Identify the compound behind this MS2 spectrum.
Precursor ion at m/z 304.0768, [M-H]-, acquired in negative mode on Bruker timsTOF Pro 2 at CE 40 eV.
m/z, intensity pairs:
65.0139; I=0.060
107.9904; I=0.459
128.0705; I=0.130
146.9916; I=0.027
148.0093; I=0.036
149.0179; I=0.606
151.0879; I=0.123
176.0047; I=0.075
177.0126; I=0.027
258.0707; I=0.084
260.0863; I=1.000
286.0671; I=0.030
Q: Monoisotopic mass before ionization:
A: 305.0834
Q: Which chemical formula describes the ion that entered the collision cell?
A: C14H14N3O3S-
Q: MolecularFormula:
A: C14H15N3O3S
Q: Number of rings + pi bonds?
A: 9
Q: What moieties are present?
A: carboxylic acid, amide, piperidine, thiophene, pyrazole
Q: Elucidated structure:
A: C1(C(=O)O)CCN(C(=O)c2cc(-c3cccs3)[nH]n2)CC1
